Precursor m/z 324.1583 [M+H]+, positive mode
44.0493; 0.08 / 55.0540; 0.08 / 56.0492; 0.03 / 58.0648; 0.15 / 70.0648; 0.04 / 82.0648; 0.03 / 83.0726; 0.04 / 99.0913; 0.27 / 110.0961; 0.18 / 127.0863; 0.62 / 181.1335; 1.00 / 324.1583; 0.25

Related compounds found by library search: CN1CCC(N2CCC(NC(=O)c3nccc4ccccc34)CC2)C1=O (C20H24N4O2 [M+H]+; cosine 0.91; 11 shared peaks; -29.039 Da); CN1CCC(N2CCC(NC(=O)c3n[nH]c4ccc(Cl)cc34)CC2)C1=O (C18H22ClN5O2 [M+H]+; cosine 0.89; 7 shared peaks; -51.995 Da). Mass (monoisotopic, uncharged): 323.1513. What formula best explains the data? C15H22ClN5O. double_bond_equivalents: 7. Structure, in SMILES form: CN1CCC(N2CCC(N(C)c3ncc(Cl)cn3)CC2)C1=O. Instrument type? Orbitrap ID-X. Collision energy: merged NCE 20/30/60.
